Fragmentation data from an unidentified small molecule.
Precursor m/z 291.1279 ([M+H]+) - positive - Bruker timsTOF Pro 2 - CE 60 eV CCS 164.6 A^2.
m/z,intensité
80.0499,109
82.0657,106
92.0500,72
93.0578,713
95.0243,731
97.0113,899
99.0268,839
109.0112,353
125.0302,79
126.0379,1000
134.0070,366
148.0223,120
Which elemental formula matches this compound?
C14H18N4OS
Structure, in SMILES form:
O=C(NCC(c1cccs1)N1CCCC1)c1ncc[nH]1
